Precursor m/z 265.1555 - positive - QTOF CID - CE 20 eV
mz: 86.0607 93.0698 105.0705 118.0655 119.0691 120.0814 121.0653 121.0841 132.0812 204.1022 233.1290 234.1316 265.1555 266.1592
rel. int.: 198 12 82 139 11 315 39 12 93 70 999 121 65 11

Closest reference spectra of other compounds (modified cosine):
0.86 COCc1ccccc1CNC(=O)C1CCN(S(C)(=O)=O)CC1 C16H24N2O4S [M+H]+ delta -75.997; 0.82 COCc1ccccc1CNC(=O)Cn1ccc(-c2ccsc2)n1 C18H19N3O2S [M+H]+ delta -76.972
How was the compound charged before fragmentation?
[M+H]+
Neutral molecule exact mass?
264.1474
State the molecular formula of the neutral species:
C14H20N2O3
What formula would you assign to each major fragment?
233.1290 C13H17N2O2+; 120.0814 C8H10N+; 86.0607 C4H8NO+
Structure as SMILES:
COCc1ccccc1CNC(=O)C1CNCCO1
